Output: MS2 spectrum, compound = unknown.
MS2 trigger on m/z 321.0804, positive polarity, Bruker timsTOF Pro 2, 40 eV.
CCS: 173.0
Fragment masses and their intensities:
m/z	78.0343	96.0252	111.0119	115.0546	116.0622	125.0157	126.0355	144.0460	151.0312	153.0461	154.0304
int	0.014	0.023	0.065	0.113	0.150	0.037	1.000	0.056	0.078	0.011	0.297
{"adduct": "[M+H]+", "neutral_mass": "320.0728", "diagnostic_ions": "125.0157 = chlorobenzyl", "formula": "C16H14ClFN2O2", "groups": "amide; methoxy; benzene ring; pyridine; aryl fluoride; aryl chloride", "smiles": "COc1cnc(C(=O)N2CC(c3ccc(Cl)cc3)C2)c(F)c1", "name": "2-[3-(4-chlorophenyl)azetidine-1-carbonyl]-3-fluoro-5-methoxypyridine"}
